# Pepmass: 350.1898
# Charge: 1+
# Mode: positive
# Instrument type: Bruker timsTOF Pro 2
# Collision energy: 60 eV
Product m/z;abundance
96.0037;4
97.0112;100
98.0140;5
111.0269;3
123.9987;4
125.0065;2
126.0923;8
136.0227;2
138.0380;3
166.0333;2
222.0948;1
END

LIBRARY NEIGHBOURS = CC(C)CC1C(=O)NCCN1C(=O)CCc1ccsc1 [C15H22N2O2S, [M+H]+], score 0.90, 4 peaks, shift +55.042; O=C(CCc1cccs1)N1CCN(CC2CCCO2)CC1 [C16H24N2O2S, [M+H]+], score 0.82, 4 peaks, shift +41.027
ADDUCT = [M+H]+
FORMULA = C18H27N3O2S
SMILES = CN1CCN(Cc2ccc(C(=O)N3CCOC4CCCC43)s2)CC1
